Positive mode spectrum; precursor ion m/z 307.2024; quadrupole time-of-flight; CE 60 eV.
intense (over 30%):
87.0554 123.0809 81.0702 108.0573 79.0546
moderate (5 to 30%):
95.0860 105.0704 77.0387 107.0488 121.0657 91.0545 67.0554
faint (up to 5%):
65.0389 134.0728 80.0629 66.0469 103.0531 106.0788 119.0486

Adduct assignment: [M+H]+
Elemental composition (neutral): C17H26N2O3
Structure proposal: c1(C)cc(C)cc(OCCNC(=O)NC2CCC(O)CC2)c1
